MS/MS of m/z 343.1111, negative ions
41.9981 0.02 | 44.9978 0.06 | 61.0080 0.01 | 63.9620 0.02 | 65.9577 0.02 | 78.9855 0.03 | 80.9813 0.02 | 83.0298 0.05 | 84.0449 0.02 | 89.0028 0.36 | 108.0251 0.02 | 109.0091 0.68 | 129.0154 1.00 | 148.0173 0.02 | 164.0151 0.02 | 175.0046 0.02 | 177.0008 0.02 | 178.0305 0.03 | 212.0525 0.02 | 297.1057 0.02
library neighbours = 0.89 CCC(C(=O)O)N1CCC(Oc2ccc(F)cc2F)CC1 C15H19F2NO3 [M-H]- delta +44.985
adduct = [M+HCOO]-
candidate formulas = C14H16F2N2O3 (0.0 ppm), C19H19ClO (+1.5 ppm), C10H15FN8S (+1.5 ppm); 20 CHNOPSFCl formulas within 5 ppm
formula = C14H16F2N2O3
fragments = 178.0305 C9H5FNO2-, 129.0154 C6H3F2O-, 109.0091 C6H2FO-, 89.0028 C6HO-, 83.0298 C5H4F-
groups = amide; lactam; phenol; benzene ring; aryl fluoride
smiles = CC(CN1CCCC1=O)NC(=O)c1c(F)ccc(O)c1F
instrument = Orbitrap ID-X
collision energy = NCE 60
